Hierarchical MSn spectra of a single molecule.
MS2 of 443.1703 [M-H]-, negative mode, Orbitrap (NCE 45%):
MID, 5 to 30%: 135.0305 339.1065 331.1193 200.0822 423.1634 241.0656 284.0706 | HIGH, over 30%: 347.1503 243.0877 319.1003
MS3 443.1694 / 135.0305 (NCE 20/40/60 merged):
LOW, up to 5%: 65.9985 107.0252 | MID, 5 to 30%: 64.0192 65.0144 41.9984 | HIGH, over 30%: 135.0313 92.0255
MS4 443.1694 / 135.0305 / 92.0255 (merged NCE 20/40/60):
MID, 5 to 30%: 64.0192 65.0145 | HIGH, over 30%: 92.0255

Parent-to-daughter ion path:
C23H22F3N4O2-, minus C18H19F3O gives C5H3N4O-, minus CHNO gives C4H2N3-
Proposed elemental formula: C23H23F3N4O2. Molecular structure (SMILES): COc1ccc(C2CC(C(F)(F)F)n3ncc(C(=O)NCCc4ccccc4)c3N2)cc1.
